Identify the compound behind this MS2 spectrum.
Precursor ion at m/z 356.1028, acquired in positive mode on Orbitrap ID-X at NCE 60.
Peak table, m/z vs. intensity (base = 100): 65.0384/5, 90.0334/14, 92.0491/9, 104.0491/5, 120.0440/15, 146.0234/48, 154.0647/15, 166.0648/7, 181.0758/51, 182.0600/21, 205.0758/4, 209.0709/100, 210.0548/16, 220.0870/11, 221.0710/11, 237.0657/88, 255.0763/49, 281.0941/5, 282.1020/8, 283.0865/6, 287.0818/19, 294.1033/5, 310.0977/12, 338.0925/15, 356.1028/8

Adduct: [M+H]+
Neutral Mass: 355.0957
Precursor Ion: C21H14N3O3+
Fragments: 237.0657 C14H9N2O2+, 210.0548 C13H8NO2+, 209.0709 C13H9N2O+, 182.0600 C12H8NO+, 120.0440 C7H6NO+
Formula: C21H13N3O3
Rdbe: 17
Class: Organoheterocyclic compounds > Diazanaphthalenes > Benzodiazines
Groups: lactam; phenol; benzene ring; pyrimidine
Smiles: c1cccc2c1NC(=O)c1cccc(O)c1-n1c-2nc2ccccc2c1=O
